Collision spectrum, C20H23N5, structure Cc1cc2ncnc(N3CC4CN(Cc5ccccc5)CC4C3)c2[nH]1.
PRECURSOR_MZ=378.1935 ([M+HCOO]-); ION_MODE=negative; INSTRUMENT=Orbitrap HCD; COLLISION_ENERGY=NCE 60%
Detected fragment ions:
332.188: 100 (C20H22N5-), 240.125: 25 (C13H14N5-), 211.098: 9 (C12H11N4-), 200.094: 4, 199.098: 32 (C11H11N4-), 197.083: 43 (C11H9N4-), 185.083: 3 (C10H9N4-), 173.083: 7 (C9H9N4-), 159.067: 4 (C8H7N4-), 147.067: 13 (C7H7N4-), 146.059: 5 (C7H6N4-), 44.998: 7
